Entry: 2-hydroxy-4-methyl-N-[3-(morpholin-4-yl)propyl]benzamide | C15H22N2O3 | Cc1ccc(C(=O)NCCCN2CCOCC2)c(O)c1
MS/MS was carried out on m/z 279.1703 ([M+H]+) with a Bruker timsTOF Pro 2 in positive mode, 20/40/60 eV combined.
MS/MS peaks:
[77.0386,12](C6H5+) [79.0540,5](C6H7+) [100.0759,6](C5H10NO+) [107.0495,11](C7H7O+) [128.1072,7](C7H14NO+) [135.0445,100](C8H7O2+) [145.1338,7](C7H17N2O+) [192.1022,50](C11H14NO2+) [279.1705,40](C15H23N2O3+)
CCS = 165.5
